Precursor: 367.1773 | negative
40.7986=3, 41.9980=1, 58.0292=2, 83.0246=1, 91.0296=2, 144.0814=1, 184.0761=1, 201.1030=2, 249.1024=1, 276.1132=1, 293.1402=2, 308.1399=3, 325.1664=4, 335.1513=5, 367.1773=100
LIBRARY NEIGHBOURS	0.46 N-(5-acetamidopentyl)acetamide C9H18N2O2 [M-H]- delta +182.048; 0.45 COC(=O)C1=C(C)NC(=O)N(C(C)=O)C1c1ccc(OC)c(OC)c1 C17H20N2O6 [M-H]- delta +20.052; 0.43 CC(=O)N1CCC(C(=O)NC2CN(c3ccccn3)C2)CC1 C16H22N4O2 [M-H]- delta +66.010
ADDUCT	[M-H]-
FORMULA	C20H24N4O3
PRECURSOR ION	C20H23N4O3-
FRAGMENTS	335.1513 C19H19N4O2-, 325.1664 C18H21N4O2-
GROUPS	amide; methoxy; benzene ring; indole; pyrrolidine
SMILES	CCc1cccc2c(CC(=O)N3CC(OC)CC3c3nnc(C)o3)c[nH]c12
INSTRUMENT	Orbitrap ID-X
COLLISION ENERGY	NCE 20%
